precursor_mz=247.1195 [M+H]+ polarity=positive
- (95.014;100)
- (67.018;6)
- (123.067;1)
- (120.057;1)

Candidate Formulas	C7H17F3N4S (-1.5 ppm), C12H14N4O2 (+2.2 ppm), C9H15FN4O3 (-2.4 ppm), C7H15ClN8 (+5.7 ppm), C11H18O6 (+7.7 ppm); 11 CHNOPSFCl formulas within 10 ppm
Formula	C12H14N4O2
Fragments	95.014 C5H3O2+, 67.018 C4H3O+
Smiles	O=C(c1ccoc1)N1CCCCC1c1nc[nH]n1
Instrument	Bruker timsTOF Pro 2
Collision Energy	60 eV
Ccs	150.0
